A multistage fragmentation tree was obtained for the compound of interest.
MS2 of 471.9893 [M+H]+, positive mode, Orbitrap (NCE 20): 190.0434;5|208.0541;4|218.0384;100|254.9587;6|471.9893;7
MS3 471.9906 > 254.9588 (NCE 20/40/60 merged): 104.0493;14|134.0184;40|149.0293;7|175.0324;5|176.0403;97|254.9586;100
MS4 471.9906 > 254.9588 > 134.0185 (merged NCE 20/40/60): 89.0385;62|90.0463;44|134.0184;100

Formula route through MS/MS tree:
C19H15BrN5OS2+ -(C10H7N3OS)-> C9H8BrN2S+
FORMULA	C19H14BrN5OS2
SMILES	O=C(CSc1ncn(-c2ccccc2)n1)Nc1nc(-c2ccc(Br)cc2)cs1
